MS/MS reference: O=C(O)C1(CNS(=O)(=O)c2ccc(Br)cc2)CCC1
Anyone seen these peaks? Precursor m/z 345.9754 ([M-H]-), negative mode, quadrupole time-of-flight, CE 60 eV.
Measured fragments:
Intense, over 30%: 78.9181. Moderate, 5 to 30%: 79.9799 / 233.9235. Faint, up to 5%: 77.9653 / 169.9614 / 170.9448.
